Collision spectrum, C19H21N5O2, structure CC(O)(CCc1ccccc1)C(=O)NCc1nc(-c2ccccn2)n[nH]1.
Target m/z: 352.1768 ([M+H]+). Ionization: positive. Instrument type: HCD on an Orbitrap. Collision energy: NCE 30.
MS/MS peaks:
                mz Relative intensity                ion
========================================================
           91.0538                384              C7H7+
          121.0644                276
          131.0600                222
          131.0852                187            C10H11+
          149.0957                 59           C10H13O+
          159.0661                629            C8H7N4+
          176.0928                999           C8H10N5+
          186.0771                 32            C9H8N5+
          202.0721                 83           C9H8N5O+
          249.1131                 20
          334.1659                 82         C19H20N5O+
          352.1749                 29        C19H22N5O2+
